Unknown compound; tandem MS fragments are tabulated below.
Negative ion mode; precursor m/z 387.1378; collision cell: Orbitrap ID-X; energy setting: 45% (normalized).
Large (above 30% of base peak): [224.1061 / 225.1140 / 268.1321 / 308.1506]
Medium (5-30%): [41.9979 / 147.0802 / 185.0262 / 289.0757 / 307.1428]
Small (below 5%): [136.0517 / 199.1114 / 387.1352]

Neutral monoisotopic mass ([M-H]-): 387.1378 + 1.0073 = 388.1451 Da
5 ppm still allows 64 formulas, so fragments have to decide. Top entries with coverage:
C10H22F2N8O4S -0.5 ppm, 100%
C14H25N6O3PS +1.1 ppm, 100%
C20H24N2O4S -1.6 ppm, 100%
C11H26FN6O4PS -1.8 ppm, 100%
C13H21FN8O3S +2.4 ppm, 100%
Tie-break: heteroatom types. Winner C20H24N2O4S (-1.6 ppm, RDBE 10); runner-up C10H22F2N8O4S needs more element kinds.
Annotated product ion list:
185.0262 C8H9O3S-, loss of C12H14N2O
41.9979 CNO-, loss of C19H23NO3S; cyanate
Identified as C(C(=O)NC1CC1)c1ccc(NS(=O)(=O)c2cc(C)c(OC)c(C)c2)cc1 (molecular formula C20H24N2O4S).
